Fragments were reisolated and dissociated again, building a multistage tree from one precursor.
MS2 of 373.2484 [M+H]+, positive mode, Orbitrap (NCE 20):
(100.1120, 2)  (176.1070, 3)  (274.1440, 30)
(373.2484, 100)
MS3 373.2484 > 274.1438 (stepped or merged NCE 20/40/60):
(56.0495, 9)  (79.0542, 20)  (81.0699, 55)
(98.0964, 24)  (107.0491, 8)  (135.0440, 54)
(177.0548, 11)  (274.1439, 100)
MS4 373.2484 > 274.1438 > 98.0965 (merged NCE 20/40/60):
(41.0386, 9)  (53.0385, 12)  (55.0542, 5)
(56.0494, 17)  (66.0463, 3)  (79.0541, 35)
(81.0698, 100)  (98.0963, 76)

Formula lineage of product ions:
C22H33N2O3+ -(C6H13N)-> C16H20NO3+ -(C10H8O3)-> C6H12N+
{"formula": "C22H32N2O3", "smiles": "c1ccc2c(c1)OCC(CC(=O)NC1CCC(N3CCC(C)CC3)CC1)O2"}
